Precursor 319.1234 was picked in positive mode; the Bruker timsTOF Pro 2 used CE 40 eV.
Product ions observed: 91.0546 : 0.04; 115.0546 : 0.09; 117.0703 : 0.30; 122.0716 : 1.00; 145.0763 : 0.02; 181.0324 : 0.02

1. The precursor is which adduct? [M+H]+
2. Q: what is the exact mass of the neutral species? 318.1150
3. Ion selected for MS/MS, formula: C15H19N4O2S+
4. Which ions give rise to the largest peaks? 122.0716 C6H8N3+, 117.0703 C9H9+, 115.0546 C9H7+, 91.0546 C7H7+
5. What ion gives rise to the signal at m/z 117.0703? C9H9+
6. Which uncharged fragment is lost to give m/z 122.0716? C9H11NO2S
7. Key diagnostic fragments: 91.0546 = benzyl/tropylium
8. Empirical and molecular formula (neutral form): C15H18N4O2S
9. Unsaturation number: 9
10. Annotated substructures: sulfonamide; benzene ring
11. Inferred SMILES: O=S(=O)(NC1CCCn2ncnc21)c1ccc2c(c1)CCC2
